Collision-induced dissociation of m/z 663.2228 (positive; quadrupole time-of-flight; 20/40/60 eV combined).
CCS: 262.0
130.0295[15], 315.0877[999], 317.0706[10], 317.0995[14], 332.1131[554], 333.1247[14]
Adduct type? [2M+H]+. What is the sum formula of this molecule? C18H13N5O2. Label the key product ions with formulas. 332.1131 C18H14N5O2+, 315.0877 C18H11N4O2+. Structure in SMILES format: N#Cc1cccc(C(=O)Nc2ccc(-n3ccc(C(N)=O)n3)cc2)c1.
